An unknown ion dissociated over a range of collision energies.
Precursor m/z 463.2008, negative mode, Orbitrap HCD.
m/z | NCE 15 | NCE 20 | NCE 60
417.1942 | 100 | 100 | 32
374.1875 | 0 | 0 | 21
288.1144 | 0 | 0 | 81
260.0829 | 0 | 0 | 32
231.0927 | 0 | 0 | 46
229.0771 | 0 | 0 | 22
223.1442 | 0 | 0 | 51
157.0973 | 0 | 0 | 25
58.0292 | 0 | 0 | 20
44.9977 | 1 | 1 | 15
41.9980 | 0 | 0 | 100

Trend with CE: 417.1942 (C21H26FN4O4-) dominant early, 41.9980 (CNO-) dominant late.
The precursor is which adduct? [M+HCOO]-. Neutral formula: C21H27FN4O4. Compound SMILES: c1cc(CN2C(=O)NC3(CCN(CC(=O)NCC4CCCO4)CC3)C2=O)ccc1F.
